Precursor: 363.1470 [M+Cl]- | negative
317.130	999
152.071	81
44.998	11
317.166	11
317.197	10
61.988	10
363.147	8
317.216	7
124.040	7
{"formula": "C19H24N2O3", "precursor_ion": "C19H24ClN2O3-", "instrument": "Orbitrap ID-X", "collision_energy": "NCE 15"}
